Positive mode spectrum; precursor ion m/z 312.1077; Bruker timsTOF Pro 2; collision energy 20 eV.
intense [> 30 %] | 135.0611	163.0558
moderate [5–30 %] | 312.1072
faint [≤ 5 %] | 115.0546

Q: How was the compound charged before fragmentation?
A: [M+H]+
Q: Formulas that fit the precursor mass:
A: C10H14ClN9O (-1.8 ppm), C11H17F3N3O2P (-2.0 ppm), C15H18FNO3S (+4.1 ppm), C10H16F3N5OS (-7.5 ppm); 41 CHNOPSFCl formulas within 10 ppm
Q: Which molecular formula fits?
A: C15H18FNO3S
Q: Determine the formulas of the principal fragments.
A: 163.0558 C10H8FO+, 135.0611 C9H8F+
Q: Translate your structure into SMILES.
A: CC1C(NC(=O)C2(c3ccccc3F)CC2)CCS1(=O)=O
